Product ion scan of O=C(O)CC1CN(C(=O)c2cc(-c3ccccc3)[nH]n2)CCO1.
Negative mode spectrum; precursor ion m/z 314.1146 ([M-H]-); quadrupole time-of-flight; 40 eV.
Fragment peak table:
143.061,1000
170.048,49
181.077,77
183.092,60
187.050,30
208.088,24
212.083,22
226.098,81
234.103,21
